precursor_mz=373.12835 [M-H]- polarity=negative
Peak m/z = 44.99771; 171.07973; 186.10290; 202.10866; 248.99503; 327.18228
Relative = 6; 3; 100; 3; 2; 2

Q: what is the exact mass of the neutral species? 374.1354
Candidate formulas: C19H17F3N4O (+0.5 ppm), C12H25F2N4O3PS (+0.9 ppm), C18H24F2O4S (-1.9 ppm), C12H24ClFN4O6 (-3.2 ppm), C16H23F5O2S (+4.6 ppm); 57 CHNOPSFCl formulas within 5 ppm
Formula: C19H17F3N4O
Can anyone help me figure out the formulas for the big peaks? 186.10290 C11H12N3-; 171.07973 C10H9N3-
Propose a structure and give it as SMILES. Cc1nn(C)c(NC(=O)NCc2cc(F)c(F)c(F)c2)c1-c1ccccc1
Which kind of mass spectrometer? Orbitrap ID-X
Energy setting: NCE 30%
